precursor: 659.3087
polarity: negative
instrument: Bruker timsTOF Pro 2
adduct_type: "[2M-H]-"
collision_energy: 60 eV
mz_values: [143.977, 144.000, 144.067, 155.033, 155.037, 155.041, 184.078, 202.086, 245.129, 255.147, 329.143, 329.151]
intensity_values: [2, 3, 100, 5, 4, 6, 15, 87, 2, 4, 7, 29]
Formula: C18H22N2O4
Fragments: 329.151 C18H21N2O4-, 184.078 C12H10NO-, 144.067 C6H10NO3-
Smiles: CCn1cc(CC(=O)N2CCOC(CC(=O)O)C2)c2ccccc21
